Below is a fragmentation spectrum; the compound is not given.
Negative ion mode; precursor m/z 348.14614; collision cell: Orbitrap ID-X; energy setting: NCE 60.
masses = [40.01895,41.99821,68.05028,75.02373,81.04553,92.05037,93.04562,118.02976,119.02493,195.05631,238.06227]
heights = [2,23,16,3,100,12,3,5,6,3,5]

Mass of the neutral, [M-H]- basis: 348.14614 + 1.0073 = 349.1534 Da
Candidate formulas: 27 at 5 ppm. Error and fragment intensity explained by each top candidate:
C11H23N7O4S +0.6 ppm, 100%
C19H19N5O2 -1.3 ppm, 100%
C10H21FN9O2P -1.6 ppm, 100%
C11H21ClFN9O -2.1 ppm, 100%
C14H19F4N5O +2.4 ppm, 98%
Parsimony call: C19H19N5O2 (-1.3 ppm, RDBE 13) beats C11H23N7O4S, which covers the fragments equally but needs more heteroatom kinds.
Fragment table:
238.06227 C13H8N3O2-, loss of C6H10N2
119.02493 C6H3N2O-, loss of C13H15N3O
118.02976 C7H4NO-, loss of C12H14N4O
93.04562 C5H5N2-, loss of C14H13N3O2
92.05037 C6H6N-, loss of C13H12N4O2
81.04553 C4H5N2-, loss of C15H13N3O2
41.99821 CNO-, loss of C18H18N4O; cyanate
Fragment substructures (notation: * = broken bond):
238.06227 *C(=O)Nc1cccc(C(=O)Nc2ccccn2)c1
119.02493 *C(=O)Nc1ccccn1
93.04562 *Nc1ccccn1
92.05037 *Nc1cccc(*)c1
What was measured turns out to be CCn1nc(C)cc1C(=O)Nc1cccc(C(=O)Nc2ccccn2)c1, i.e. C19H19N5O2.
